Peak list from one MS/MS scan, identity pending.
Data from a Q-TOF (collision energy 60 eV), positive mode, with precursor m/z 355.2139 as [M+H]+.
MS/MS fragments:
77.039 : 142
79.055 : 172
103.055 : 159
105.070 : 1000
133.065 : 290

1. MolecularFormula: C20H26N4O2
2. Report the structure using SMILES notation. C1C(C2CC2)C(c2nc(COC)n[nH]2)CN1C(=O)c1c(C)cccc1C
